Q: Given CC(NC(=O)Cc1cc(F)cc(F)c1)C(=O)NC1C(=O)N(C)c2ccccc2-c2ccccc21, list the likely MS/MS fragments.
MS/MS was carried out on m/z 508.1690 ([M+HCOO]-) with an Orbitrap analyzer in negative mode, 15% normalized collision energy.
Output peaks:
SMALL (below 5%): 127.0514 153.0158
MEDIUM (5-30%): 224.0527 237.1031 255.0947 308.1397 334.1108
LARGE (above 30% of base peak): 462.1624
